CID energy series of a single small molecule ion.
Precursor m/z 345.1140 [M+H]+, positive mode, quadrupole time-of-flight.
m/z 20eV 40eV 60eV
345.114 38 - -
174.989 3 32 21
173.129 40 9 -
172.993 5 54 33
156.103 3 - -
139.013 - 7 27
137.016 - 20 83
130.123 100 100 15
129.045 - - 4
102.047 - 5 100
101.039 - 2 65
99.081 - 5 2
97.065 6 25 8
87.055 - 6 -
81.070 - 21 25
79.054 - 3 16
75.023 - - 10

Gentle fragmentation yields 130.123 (C7H16NO+) as the main ion, while stronger fragmentation makes 102.047 (C8H6+) the main ion.
fragments	173.129 C8H17N2O2+; 172.993 C8H7Cl2+; 137.016 C8H6Cl+; 130.123 C7H16NO+; 102.047 C8H6+; 101.039 C8H5+; 97.065 C6H9O+; 81.070 C6H9+
formula	C16H22Cl2N2O2
smiles	C1COCC(CN(C)C(=O)NC(C)c2ccc(Cl)cc2Cl)C1
